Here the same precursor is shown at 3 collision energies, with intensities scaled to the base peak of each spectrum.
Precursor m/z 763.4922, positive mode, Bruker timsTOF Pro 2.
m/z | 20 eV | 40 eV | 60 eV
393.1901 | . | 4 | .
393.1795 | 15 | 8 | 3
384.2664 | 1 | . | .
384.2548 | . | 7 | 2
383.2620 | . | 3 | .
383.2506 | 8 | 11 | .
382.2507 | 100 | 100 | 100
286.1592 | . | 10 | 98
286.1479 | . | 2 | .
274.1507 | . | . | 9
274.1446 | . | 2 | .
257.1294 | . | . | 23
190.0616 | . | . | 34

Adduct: [2M+H]+
Formula: C23H31N3O2
Smiles: O=C(c1cncc(C(=O)N2CCC23CCCCC3)c1)N1CCC12CCCCC2
